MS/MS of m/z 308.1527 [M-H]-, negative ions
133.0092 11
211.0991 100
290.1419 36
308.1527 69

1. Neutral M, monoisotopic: 309.1590
2. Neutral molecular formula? C17H19N5O
3. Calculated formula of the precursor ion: C17H18N5O-
4. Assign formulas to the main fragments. 290.1419 C17H16N5-, 211.0991 C12H11N4-
5. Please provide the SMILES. CC1=NOC(CNc2nc(-c3cccnc3)nc3c2CCC3)C1
6. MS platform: Orbitrap ID-X
7. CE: NCE 20%
